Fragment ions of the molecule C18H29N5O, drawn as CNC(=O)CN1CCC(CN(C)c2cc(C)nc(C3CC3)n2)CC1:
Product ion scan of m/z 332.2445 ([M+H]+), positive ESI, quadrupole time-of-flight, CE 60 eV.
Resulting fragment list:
110.097 100 C7H12N+
169.134 78 C9H17N2O+
82.066 26 C5H8N+
98.097 20 C6H12N+
162.103 17 C9H12N3+
101.072 11 C4H9N2O+
138.092 11 C8H12NO+
133.077 10 C8H9N2+
95.074 7 C6H9N+
81.071 7 C6H9+
164.119 6 C9H14N3+
204.150 4 C12H18N3+
